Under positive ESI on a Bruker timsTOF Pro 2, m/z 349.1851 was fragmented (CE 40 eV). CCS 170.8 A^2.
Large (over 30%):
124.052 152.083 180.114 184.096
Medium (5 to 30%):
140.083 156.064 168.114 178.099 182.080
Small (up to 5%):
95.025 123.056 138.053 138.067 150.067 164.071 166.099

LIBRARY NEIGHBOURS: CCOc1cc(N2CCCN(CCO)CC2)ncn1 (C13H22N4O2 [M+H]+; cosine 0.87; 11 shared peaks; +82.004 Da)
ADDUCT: [M+H]+
NEUTRAL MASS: 348.1773
CANDIDATE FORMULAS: C17H27ClF2N2O (-0.5 ppm), C15H23F3N4O2 (+1.5 ppm), C12H25ClN8O2 (-3.1 ppm), C15H29ClN4OS (+7.9 ppm); 43 CHNOPSFCl formulas within 10 ppm
FORMULA: C15H23F3N4O2
FRAGMENTS: 184.096 C7H13F3NO+; 182.080 C7H11F3NO+; 156.064 C5H9F3NO+; 138.053 C5H7F3N+
RDBE: 5
GROUPS: alcohol; tertiary amine; pyrimidine; trifluoromethyl
SMILES: CCOc1ccnc(N2CCCN(CC(C)(O)C(F)(F)F)CC2)n1
NAME: 3-[4-(4-ethoxypyrimidin-2-yl)-1,4-diazepan-1-yl]-1,1,1-trifluoro-2-methylpropan-2-ol
